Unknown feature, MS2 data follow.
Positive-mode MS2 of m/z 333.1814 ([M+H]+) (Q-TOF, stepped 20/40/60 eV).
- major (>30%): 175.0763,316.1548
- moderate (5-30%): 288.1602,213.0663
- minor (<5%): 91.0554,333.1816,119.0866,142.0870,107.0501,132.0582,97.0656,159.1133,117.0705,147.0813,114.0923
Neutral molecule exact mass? 332.1736. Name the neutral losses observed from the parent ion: H3N (ammonia) to 316.1548, CH3NO (formamide (or NH3 + CO)) to 288.1602. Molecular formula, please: C18H24N2O4. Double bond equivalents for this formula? 8. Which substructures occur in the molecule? amide, phenol, benzene ring. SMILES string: NC(=O)C1(CNC(=O)c2cc3c(cc2O)CCCC3)CCOCC1.
